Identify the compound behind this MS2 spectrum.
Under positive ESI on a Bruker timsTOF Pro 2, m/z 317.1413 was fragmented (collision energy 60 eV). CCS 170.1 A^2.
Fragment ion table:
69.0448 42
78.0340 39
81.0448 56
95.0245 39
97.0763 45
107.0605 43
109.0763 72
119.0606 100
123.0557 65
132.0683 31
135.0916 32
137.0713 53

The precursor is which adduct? [M+H]+. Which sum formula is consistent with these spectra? C16H17FN4O2. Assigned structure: c1(NC2CCOC2c2nccn2CC)nc2cc(F)ccc2o1.
